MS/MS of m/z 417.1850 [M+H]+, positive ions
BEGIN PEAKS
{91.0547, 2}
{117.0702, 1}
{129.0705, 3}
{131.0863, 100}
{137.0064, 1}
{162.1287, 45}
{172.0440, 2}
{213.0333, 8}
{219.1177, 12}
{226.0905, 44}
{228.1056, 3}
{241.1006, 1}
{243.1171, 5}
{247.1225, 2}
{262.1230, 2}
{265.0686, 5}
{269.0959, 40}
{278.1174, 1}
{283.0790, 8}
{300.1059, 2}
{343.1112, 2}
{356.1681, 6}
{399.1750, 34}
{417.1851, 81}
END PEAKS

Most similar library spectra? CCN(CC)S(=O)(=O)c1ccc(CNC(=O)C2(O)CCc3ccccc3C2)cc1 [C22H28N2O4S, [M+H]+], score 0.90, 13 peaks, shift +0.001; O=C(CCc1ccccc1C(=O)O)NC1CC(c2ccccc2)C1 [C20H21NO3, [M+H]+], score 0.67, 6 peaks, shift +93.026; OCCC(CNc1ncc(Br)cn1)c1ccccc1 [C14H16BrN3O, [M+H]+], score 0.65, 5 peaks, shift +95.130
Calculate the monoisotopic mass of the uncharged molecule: 416.1770
Formulas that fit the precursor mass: C22H28N2O4S (+1.8 ppm), C25H27F3S (-2.0 ppm), C25H25ClN4 (+2.3 ppm), C14H29FN4O7S (+8.7 ppm); 136 CHNOPSFCl formulas within 10 ppm
Predicted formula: C22H28N2O4S
Propose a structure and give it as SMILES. C(NS(=O)(=O)c1ccc(CNC(=O)C2(O)CCc3ccccc3C2)cc1)C(C)C
What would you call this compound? 2-hydroxy-N-({4-[(2-methylpropyl)sulfamoyl]phenyl}methyl)-1,2,3,4-tetrahydronaphthalene-2-carboxamide
MS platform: Bruker timsTOF Pro 2
Collision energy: 20 eV
Collision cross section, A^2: 203.2
